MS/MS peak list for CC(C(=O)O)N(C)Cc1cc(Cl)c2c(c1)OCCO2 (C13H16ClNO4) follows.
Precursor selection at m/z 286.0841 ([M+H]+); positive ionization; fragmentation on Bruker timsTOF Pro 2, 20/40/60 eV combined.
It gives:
# Intense (> 30 %)
183.0217
# Moderate (5–30 %)
91.0550	111.0001	155.0269	157.0057	165.0108
# Faint (≤ 5 %)
75.0238	138.9952
